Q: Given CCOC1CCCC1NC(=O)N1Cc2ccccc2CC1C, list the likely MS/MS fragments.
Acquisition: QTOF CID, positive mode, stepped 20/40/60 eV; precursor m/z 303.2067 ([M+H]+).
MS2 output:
s (>30%):
91.055 [C7H7+] 131.086 [C10H11+] 257.165 [C16H21N2O+]
m (5-30%):
116.062 [C9H8+] 129.070 [C10H9+] 148.112 [C10H14N+] 174.092 [C11H12NO+] 191.118 [C11H15N2O+] 303.207 [C18H27N2O2+]
w (<5%):
115.055 [C9H7+] 119.086 [C9H11+] 156.081 [C11H10N+]
CCS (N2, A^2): 176.3
